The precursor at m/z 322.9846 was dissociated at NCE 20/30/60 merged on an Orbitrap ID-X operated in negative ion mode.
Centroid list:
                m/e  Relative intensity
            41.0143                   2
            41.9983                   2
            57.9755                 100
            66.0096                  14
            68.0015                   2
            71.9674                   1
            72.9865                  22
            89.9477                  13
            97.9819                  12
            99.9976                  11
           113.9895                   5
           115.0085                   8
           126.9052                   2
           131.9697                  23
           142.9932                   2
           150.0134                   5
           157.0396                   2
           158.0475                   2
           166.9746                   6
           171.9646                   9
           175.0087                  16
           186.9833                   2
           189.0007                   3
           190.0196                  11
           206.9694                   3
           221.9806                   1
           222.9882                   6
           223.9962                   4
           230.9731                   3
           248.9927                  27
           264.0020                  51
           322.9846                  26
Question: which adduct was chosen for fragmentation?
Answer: [M-H]-
Question: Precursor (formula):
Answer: C10H7N6OS3-
Question: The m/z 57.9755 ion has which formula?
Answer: CNS-
Question: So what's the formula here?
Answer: C10H8N6OS3
Question: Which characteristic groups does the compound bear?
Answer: amide; aniline nitrogen; thioether; benzene ring
Question: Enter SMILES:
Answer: c1ccc2nsnc2c1NC(=O)CSc1nnc(N)s1
